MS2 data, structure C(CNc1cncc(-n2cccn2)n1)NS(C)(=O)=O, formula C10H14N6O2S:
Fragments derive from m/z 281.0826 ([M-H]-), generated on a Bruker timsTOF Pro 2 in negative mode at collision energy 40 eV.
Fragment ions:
BEGIN PEAKS
67.0306:10;
78.9739:25;
92.0262:14;
93.9975:74;
133.0520:21;
145.0523:8;
160.0629:100;
203.1057:29
END PEAKS
